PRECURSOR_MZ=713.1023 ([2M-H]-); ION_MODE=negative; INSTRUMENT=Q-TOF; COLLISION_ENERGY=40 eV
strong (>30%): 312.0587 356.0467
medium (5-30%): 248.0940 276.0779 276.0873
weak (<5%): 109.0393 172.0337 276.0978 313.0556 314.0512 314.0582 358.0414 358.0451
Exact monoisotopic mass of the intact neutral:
357.0550
Any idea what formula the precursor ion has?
C28H31Cl2N6O8S2-
Molecular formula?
C14H16ClN3O4S
Functional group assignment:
carboxylic acid, aniline nitrogen, sulfonamide, benzene ring, imidazole, aryl chloride
Structure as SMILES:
Cc1cc(Cl)c(C(=O)O)cc1NS(=O)(=O)c1c[nH]c(C(C)C)n1
